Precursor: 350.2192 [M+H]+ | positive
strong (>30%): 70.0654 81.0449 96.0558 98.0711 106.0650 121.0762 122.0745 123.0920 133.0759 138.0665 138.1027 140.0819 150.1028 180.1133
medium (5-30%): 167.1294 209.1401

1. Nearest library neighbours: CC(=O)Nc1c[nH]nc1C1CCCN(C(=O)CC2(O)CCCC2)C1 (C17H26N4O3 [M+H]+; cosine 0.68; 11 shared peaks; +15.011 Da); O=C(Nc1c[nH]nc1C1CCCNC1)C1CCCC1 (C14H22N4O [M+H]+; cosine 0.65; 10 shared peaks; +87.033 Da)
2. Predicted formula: C17H27N5O3
3. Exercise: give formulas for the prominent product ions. 150.1028 C8H12N3+, 138.0665 C6H8N3O+, 133.0759 C8H9N2+, 123.0920 C7H11N2+, 121.0762 C7H9N2+, 96.0558 C4H6N3+, 81.0449 C4H5N2+, 70.0654 C4H8N+
4. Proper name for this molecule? N-{2-[3-(4-acetamido-1H-pyrazol-3-yl)piperidin-1-yl]-2-oxoethyl}-2,2-dimethylpropanamide
5. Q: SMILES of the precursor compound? c1(NC(C)=O)c[nH]nc1C1CCCN(C(=O)CNC(=O)C(C)(C)C)C1
6. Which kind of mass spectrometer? Bruker timsTOF Pro 2
7. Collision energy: 60 eV
8. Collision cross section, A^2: 179.8
